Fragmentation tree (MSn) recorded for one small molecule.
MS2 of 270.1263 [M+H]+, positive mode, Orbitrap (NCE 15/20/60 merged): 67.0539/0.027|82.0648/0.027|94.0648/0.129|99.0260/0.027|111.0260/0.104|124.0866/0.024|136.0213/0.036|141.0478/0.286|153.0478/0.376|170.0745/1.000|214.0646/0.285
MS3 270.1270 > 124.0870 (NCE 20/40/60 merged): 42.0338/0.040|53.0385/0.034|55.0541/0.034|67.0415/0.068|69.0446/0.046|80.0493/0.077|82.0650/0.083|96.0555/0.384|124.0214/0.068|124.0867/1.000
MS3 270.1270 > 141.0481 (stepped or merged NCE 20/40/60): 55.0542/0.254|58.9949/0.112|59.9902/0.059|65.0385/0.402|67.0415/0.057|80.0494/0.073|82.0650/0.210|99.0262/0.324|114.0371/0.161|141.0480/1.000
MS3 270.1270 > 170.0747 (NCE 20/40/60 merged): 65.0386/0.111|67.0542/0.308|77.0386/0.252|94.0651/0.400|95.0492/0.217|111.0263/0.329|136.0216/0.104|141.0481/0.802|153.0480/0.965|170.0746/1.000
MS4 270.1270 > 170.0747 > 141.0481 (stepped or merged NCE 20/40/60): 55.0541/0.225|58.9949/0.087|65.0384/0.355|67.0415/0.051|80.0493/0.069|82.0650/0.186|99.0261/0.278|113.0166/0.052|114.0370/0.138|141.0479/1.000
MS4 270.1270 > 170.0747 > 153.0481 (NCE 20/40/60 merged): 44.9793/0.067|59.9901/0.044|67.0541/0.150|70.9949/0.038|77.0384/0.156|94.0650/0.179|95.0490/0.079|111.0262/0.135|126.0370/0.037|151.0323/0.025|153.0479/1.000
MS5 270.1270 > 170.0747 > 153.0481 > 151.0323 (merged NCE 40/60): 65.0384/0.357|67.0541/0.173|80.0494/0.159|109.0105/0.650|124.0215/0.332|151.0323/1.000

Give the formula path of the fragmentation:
C12H20N3O2S+ -(C6H11NO2)-> C6H9N2S+
C12H20N3O2S+ -(C5H8O2)-> C7H12N3S+ -(CH3N)-> C6H9N2S+
C12H20N3O2S+ -(C5H8O2)-> C7H12N3S+ -(H3N)-> C7H9N2S+ -(H2)-> C7H7N2S+
Question: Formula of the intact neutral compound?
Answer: C12H19N3O2S
Question: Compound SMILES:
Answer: CC(C)(C)OC(=O)N1CCCC1c1csc(N)n1
